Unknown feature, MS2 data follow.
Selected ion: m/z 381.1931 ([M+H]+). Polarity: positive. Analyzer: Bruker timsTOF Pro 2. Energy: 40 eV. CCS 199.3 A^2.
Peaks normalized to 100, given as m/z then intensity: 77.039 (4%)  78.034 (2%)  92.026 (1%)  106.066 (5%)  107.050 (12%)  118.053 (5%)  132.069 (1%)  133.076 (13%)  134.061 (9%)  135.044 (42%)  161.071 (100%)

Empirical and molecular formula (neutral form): C21H24N4O3. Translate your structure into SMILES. COc1cccc(C(=O)N2CCN(C(=O)c3ccc(NC4CC4)nc3)CC2)c1. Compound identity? N-cyclopropyl-5-[4-(3-methoxybenzoyl)piperazine-1-carbonyl]pyridin-2-amine.
